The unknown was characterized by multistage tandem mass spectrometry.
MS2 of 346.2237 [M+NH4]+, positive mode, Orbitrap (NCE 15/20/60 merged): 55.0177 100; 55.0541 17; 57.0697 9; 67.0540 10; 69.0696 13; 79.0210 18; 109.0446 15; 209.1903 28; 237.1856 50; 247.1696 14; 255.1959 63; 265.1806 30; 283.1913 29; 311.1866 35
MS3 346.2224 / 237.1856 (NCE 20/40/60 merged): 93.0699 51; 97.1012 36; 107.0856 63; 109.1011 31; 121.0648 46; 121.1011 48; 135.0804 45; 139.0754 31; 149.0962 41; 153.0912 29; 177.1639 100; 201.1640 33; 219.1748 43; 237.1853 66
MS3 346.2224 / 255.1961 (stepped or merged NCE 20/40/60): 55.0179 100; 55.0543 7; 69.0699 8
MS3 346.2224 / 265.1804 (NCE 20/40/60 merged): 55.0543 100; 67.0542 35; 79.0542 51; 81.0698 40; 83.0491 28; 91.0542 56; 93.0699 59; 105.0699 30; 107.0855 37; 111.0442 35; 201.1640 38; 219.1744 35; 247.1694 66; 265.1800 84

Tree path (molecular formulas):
C17H32NO6+, minus C2H7NO4 gives C15H25O2+
C17H32NO6+, minus C2H5NO3 gives C15H27O3+
C17H32NO6+, minus CH7NO3 gives C16H25O3+
{"formula": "C17H28O6", "class": "Carboxylic acids and derivatives / Tricarboxylic acids and derivatives", "smiles": "CCCCCCCCCCC(C(=O)O)C1(C(=O)O)CCC(=O)O1", "name": "Spiculisporic acid"}
